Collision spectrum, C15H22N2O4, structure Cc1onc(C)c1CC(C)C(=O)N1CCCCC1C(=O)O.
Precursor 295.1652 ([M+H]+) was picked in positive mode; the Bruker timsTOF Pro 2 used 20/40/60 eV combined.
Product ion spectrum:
130.0870:100[C6H12NO2+] 84.0819:59[C5H10N+] 138.0920:39[C8H12NO+] 295.1663:29[C15H23N2O4+] 110.0610:19[C6H8NO+] 249.1608:13[C14H21N2O2+] 96.0819:10[C6H10N+] 184.0973:3[C9H14NO3+] 277.1552:3[C15H21N2O3+] 81.0583:2[C5H7N+] 95.0736:2[C6H9N+]
CCS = 164.6
